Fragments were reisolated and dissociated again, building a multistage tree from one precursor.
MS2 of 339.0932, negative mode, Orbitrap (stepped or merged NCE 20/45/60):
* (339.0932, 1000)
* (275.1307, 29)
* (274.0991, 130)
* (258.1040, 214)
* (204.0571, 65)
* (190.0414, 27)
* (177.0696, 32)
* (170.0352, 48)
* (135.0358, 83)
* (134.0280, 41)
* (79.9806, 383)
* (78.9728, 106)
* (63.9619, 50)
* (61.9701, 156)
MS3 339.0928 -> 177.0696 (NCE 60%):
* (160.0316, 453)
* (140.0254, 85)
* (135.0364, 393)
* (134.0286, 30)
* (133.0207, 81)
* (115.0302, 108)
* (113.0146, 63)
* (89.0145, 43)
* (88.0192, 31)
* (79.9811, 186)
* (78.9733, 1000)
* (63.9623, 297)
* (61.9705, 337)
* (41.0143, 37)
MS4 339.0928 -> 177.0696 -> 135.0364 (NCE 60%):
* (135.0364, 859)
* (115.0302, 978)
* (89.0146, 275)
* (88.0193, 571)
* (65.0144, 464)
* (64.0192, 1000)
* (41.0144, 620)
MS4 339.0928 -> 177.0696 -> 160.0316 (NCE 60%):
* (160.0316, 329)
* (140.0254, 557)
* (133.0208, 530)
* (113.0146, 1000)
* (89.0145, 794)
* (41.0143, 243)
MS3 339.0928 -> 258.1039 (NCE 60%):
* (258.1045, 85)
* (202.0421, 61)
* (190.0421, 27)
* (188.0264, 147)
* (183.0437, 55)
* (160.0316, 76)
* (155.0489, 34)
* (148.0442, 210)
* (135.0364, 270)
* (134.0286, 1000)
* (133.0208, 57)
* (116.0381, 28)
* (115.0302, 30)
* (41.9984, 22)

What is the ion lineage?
C14H16FN4O3S- -(C8H3FN2O)-> C6H13N2O2S- -(C2H4N)-> C4H9NO2S-
C14H16FN4O3S- -(C8H3FN2O)-> C6H13N2O2S- -(CH5)-> C5H8N2O2S-
C14H16FN4O3S- -(H3NO2S)-> C14H13FN3O-
ADDUCT: [M-H]-
FORMULA: C14H17FN4O3S
SMILES: NS(=O)(=O)CC1CCCN(C(=O)c2cc3nc[nH]c3cc2F)C1
